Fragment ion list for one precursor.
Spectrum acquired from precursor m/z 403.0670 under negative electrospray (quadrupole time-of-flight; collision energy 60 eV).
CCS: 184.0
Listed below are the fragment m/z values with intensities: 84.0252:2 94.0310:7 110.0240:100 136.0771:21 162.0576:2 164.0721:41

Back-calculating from [M-H]-, 403.0670 + 1.0073 yields a neutral mass of 404.0743 Da.
Allowing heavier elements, C19H21BrN2O3 fits at +1.8 ppm (RDBE 10).
Interpreting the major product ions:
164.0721 C9H10NO2-, loss of C10H10BrNO
136.0771 C8H10NO-, loss of C11H10BrNO2
110.0240 C5H4NO2-, loss of C14H16BrNO
94.0310 C5H4NO-, loss of C14H16BrNO2
Bond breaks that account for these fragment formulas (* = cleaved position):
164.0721 *C(=O)C(*)NC(=O)C1CC=CCC1
136.0771 *C(*)NC(=O)C1CC=CCC1
ID: COC(=O)C(Cc1c[nH]c2ccc(Br)cc12)NC(=O)C1CC=CCC1  FORMULA: C19H21BrN2O3
